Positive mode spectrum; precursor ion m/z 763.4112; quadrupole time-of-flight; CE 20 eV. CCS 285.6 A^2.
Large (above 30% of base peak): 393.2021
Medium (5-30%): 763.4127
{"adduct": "[2M+Na]+", "formula": "C19H26N6O2", "precursor_ion": "C38H52N12NaO4+", "fragments": "393.2021 C19H26N6NaO2+"}
